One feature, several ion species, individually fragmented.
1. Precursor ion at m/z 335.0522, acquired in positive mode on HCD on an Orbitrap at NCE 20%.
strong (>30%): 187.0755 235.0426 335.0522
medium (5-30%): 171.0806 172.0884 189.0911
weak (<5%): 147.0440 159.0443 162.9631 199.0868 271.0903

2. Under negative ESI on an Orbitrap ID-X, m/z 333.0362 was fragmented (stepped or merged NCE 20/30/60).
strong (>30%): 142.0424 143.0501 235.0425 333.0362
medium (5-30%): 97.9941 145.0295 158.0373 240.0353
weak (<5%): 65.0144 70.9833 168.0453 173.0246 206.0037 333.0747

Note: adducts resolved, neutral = 334.0449 from 335.0522 as [M+H]+; 334.0435 from 333.0362 as [M-H]-.
formula: C15H14N2O3S2
fragments: from the [M+H]+ precursor, 235.0426 C12H11O3S+, 172.0884 C12H12O+, 171.0806 C12H11O+, 162.9631 C3H3N2O2S2+
smiles: S(=O)(=O)(Nc1nccs1)c1ccc(OCC)c2ccccc12
name: 4-ethoxy-N-(1,3-thiazol-2-yl)-1-naphthalenesulfonamide
